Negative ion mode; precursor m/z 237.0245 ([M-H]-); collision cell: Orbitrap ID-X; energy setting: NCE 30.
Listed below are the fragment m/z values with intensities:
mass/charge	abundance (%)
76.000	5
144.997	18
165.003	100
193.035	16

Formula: C8H9ClF2N2O2
Deduced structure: Cc1c(Cl)c(C(F)F)nn1C(C)C(=O)O
